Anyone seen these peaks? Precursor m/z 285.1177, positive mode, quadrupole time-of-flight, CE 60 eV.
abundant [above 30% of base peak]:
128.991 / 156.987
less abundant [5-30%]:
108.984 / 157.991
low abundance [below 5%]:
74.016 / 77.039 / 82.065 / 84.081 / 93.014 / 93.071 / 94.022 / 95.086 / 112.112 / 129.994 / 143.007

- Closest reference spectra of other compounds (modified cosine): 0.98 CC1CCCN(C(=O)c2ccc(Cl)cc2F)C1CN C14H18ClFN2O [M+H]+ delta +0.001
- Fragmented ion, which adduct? [M+H]+
- Best-fit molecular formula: C14H18ClFN2O
- Elemental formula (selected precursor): C14H19ClFN2O+
- Proposed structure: Fc1cc(Cl)ccc1C(=O)N1CCCCC1C(C)N
